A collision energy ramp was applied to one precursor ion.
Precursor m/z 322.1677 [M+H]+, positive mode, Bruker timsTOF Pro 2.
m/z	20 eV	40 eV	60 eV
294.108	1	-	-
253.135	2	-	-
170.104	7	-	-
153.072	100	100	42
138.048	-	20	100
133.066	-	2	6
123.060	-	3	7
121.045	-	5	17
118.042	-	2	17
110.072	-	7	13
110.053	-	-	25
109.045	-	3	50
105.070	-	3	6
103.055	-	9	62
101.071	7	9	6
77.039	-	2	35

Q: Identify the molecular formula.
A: C15H20FN5O2
Q: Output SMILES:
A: COc1ccc(C(C)NC(=O)NCCCn2cncn2)cc1F
